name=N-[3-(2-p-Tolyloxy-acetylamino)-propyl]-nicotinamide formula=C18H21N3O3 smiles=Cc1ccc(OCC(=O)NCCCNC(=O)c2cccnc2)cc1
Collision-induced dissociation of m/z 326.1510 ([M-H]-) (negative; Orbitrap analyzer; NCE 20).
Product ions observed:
s over 30% at m/z 268.1461, 326.1520.
m 5 to 30% at m/z 122.0247, 164.0714, 42.0095.
